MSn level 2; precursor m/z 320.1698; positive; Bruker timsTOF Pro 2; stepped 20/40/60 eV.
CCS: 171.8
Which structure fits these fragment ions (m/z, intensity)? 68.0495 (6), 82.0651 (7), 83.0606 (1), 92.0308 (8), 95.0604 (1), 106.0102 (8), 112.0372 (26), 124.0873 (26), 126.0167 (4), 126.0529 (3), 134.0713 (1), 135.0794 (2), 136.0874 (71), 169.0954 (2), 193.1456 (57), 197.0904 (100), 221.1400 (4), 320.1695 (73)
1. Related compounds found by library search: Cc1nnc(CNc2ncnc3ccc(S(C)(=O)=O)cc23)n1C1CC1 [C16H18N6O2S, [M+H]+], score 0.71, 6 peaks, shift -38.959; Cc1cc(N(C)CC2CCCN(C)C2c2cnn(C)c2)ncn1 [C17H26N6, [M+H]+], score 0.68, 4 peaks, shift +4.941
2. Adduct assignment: [M+H]+
3. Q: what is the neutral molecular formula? C13H20F3N5O
4. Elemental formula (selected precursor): C13H21F3N5O+
5. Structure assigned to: 2-{[(5-cyclopropyl-4-methyl-4H-1,2,4-triazol-3-yl)methyl](methyl)amino}-N-(2,2,2-trifluoroethyl)propanamide
6. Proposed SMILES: CC(C(=O)NCC(F)(F)F)N(C)Cc1nnc(C2CC2)n1C
